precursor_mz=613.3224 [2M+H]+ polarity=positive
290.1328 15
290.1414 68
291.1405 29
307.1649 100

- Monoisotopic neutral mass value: 306.1580
- Predicted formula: C16H22N2O4
- Compound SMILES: COCC1(C(N)=O)CCCN1C(=O)Cc1cccc(OC)c1
- MS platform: Bruker timsTOF Pro 2
- Which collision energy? 20 eV
- CCS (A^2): 238.8
